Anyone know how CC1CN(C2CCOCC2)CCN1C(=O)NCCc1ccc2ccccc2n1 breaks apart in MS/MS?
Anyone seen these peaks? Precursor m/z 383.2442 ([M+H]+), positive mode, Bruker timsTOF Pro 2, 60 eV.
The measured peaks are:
156.081:100[C11H10N+] 128.050:26[C9H6N+] 143.074:24[C10H9N+] 199.088:23[C12H11N2O+] 185.166:2[C10H21N2O+]
CCS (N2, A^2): 201.5
